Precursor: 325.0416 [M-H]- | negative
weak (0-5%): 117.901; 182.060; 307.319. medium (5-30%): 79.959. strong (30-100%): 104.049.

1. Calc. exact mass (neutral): 326.0492
2. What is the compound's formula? C14H15ClN2O3S
3. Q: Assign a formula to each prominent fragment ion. 79.959 O3S-
4. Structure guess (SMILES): CC(NC(=O)c1cc(Cl)c[nH]1)c1ccc(S(C)(=O)=O)cc1
5. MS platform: Bruker timsTOF Pro 2
6. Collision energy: 60 eV
7. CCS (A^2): 186.8
